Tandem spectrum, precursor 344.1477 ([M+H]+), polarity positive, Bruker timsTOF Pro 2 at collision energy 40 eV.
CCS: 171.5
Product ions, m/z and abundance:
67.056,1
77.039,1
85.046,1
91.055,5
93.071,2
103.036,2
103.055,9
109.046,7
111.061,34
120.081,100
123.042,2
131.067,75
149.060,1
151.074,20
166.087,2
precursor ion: C17H21F3NO3+
fragments: 151.074 C7H10F3+; 131.067 C7H9F2+
formula: C17H20F3NO3
rdbe: 7
groups: carboxylic acid; amide; benzene ring; trifluoromethyl
smiles: O=C(O)C(Cc1ccccc1)NC(=O)C1CCCCC1C(F)(F)F
